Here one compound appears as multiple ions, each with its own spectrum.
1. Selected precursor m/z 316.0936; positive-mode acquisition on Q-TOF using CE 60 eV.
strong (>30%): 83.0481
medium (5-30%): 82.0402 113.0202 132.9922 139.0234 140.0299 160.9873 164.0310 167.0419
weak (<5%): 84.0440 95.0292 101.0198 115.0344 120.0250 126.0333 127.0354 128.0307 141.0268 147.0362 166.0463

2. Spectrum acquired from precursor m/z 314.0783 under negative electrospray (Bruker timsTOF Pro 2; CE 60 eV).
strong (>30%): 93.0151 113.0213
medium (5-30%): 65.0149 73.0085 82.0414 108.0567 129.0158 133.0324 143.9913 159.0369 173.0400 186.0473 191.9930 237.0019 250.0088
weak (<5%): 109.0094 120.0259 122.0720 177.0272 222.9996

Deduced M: 315.0863 from 316.0936 as [M+H]+; 315.0856 from 314.0783 as [M-H]-.
Give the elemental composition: C13H15F2N3O2S. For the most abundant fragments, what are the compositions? from the [M-H]- precursor, 250.0088 C10H5FN3O2S-, 113.0213 C6H3F2-, 108.0567 C5H6N3-, 93.0151 C6H2F-, 82.0414 C3H4N3-. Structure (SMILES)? CCC(C)n1nccc1NS(=O)(=O)c1cccc(F)c1F.
